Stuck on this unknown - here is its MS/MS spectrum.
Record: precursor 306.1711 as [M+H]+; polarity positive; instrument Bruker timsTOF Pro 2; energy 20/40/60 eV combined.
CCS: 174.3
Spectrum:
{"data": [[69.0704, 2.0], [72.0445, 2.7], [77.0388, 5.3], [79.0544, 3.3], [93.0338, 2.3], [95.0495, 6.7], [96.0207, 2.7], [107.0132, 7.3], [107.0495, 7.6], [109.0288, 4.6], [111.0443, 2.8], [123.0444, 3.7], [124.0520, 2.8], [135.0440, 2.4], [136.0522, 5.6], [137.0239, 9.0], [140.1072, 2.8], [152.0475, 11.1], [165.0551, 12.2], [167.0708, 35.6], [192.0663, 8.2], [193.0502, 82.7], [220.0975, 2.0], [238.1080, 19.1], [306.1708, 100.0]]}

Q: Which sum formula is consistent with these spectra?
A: C17H23NO4
Q: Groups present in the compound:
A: amide; methoxy; benzene ring
Q: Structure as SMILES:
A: CCN(C(=O)c1cc(OC)c2c(c1)OCCO2)C1CCCC1
